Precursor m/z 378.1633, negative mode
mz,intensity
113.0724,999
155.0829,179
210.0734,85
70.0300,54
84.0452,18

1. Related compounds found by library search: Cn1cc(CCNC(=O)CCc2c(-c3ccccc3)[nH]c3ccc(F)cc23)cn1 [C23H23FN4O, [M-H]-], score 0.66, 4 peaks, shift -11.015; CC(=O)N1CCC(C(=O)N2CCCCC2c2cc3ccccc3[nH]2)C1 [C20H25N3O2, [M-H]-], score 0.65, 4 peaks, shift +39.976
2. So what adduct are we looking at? [M-H]-
3. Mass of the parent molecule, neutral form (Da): 379.1696
4. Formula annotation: C22H22FN3O2
5. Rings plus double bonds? 13
6. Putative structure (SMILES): N1(C(=O)CCc2c(-c3ccc(F)cc3)[nH]c3ccccc23)CCC(C(N)=O)C1
7. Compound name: 1-{3-[2-(4-fluorophenyl)-1H-indol-3-yl]propanoyl}pyrrolidine-3-carboxamide
8. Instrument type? Bruker timsTOF Pro 2
9. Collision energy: 40 eV
10. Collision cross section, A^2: 182.4
